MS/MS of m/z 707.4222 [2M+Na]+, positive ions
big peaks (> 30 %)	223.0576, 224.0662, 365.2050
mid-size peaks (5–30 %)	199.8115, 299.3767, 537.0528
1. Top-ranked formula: C18H26N6O
2. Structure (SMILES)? Cc1ccnc(-n2nccc2NC(=O)N2CCN(C)CC2C(C)C)c1
3. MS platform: Bruker timsTOF Pro 2
4. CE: 60 eV
5. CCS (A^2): 266.7
